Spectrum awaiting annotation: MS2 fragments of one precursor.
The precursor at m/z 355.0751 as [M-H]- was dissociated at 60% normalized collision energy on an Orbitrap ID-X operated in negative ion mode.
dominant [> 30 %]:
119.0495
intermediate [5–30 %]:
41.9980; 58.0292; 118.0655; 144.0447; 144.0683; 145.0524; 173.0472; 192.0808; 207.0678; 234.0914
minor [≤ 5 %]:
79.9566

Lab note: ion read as [M-H]-, so M = 355.0751 + 1.0073 = 356.0824 Da.
69 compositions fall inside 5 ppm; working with C18H16N2O4S (-2.0 ppm; RDBE 12).
Reading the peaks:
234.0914 C16H12NO-, loss of C2H3NO3S
192.0808 C14H10N-, loss of C4H5NO4S
145.0524 C9H7NO-, loss of C9H8NO3S
118.0655 C8H8N-, loss of C10H7NO4S
58.0292 C2H4NO-, loss of C16H11NO3S
Cleavage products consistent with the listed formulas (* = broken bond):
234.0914 *c1ccc(-c2c(-c3ccccc3)noc2C)cc1
145.0524 *c1onc(-c2ccccc2)c1*
58.0292 *NC(C)=O
We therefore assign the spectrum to CC(=O)NS(=O)(=O)c1ccc(-c2c(-c3ccccc3)noc2C)cc1, a compound of formula C18H16N2O4S.
